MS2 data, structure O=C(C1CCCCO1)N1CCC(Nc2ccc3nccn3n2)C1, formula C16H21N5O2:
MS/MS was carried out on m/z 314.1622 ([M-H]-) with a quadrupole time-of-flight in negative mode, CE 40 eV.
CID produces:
**Short, 0-5%** 200.0915; 131.0503; 106.0413
**Medium, 5-30%** 314.1590; 286.1315; 172.0736; 158.0597
**Tall, 30-100%** 202.1107; 174.0774; 173.0826; 133.0516; 118.0410
CCS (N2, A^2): 180.5
